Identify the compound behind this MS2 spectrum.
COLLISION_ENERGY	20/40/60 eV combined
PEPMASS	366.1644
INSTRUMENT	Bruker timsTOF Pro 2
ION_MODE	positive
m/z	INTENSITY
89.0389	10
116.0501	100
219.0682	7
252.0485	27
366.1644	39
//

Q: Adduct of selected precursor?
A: [M+H]+
Q: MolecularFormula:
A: C21H23N3OS
Q: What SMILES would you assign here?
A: c1cccc(C(=O)N2CCN(CC)CC2)c1SCc1ccc(C#N)cc1
